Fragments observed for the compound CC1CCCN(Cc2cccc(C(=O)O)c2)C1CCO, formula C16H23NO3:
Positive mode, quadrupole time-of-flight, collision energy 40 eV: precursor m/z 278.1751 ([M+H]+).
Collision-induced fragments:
77.039(4%) | 79.054(4%) | 91.054(2%) | 98.096(5%) | 107.050(5%) | 124.112(2%) | 135.045(100%) | 142.123(3%)
